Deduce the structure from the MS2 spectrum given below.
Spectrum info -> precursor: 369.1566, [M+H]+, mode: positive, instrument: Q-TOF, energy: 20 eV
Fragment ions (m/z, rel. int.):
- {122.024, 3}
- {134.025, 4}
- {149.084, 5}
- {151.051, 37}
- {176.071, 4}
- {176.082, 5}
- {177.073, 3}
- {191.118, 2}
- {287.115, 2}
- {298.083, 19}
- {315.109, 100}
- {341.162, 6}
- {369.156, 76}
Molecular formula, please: C19H20N4O4
What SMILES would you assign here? C(N)(=O)c1ncoc1C1C2CC1N(C(=O)c1ccnc(OC3CCC3)c1)C2
